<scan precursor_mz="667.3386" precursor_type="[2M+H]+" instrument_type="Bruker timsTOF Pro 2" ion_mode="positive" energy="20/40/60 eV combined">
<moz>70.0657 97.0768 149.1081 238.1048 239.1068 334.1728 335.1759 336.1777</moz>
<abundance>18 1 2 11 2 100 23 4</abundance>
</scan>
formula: C18H21F2N3O
precursor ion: C36H43F4N6O2+
fragments: 334.1728 C18H22F2N3O+, 70.0657 C4H8N+
diagnostic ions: 70.0657 = pyrrolinium (proline/pyrrolidine immonium)
smiles: Cc1cc(F)c(CC(=O)N2CCCC2c2c(C)n[nH]c2C)cc1F
